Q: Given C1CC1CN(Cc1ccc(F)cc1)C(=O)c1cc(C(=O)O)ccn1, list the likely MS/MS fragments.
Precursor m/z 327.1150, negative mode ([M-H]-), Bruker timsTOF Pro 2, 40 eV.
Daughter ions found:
pico 204.0830 intens. 42
pico 186.0723 intens. 17
pico 184.0767 intens. 13
pico 175.0879 intens. 21
pico 174.0803 intens. 30
pico 166.0666 intens. 100
pico 152.0494 intens. 10
pico 149.0279 intens. 88
pico 139.0548 intens. 11
pico 119.0249 intens. 37
pico 78.0348 intens. 40
pico 77.0268 intens. 14
